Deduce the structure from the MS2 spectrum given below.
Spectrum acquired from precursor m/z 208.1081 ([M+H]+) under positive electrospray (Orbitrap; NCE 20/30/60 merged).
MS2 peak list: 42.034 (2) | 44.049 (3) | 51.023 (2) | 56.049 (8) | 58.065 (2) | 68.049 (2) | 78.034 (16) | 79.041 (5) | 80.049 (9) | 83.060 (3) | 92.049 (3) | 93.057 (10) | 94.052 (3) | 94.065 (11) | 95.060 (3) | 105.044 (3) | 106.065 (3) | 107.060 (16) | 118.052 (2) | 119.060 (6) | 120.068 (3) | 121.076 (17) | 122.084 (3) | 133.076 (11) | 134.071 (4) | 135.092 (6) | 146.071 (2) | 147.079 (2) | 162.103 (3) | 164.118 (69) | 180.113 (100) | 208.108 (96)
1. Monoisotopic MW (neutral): 207.1008
2. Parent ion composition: C10H14N3O2+
3. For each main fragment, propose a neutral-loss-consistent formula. 180.113 C9H14N3O+; 164.118 C9H14N3+; 133.076 C8H9N2+; 121.076 C7H9N2+; 107.060 C6H7N2+; 80.049 C5H6N+; 78.034 C5H4N+; 56.049 C3H6N+
4. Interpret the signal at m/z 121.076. C7H9N2+
5. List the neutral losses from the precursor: CO (carbon monoxide) to 180.113, CO2 (carbon dioxide) to 164.118
6. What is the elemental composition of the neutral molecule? C10H13N3O2
7. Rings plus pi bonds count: 6
8. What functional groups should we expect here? carboxylic acid, secondary amine, aniline nitrogen, pyridine, piperazine
9. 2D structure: O=C(O)c1cc(N2CCNCC2)ccn1
10. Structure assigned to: 4-(piperazin-1-yl)pyridine-2-carboxylic acid
